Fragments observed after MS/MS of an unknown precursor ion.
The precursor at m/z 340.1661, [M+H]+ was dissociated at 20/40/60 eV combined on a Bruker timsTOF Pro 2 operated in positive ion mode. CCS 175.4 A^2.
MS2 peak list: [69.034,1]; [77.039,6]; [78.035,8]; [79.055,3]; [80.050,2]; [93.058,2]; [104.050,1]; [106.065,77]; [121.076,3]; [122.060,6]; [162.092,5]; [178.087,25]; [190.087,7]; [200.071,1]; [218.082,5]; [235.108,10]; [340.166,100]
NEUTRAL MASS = 339.1583
PRECURSOR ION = C19H22N3O3+
FRAGMENTS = 235.108 C12H15N2O3+, 190.087 C11H12NO2+, 178.087 C10H12NO2+, 106.065 C7H8N+, 78.035 C5H4N+
DIAGNOSTIC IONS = 77.039 = phenyl
FORMULA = C19H21N3O3
RDBE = 11
GROUPS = amide, lactam, benzene ring, pyridine
SMILES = CC(NC(=O)COc1cccc(N2CCCC2=O)c1)c1cccnc1
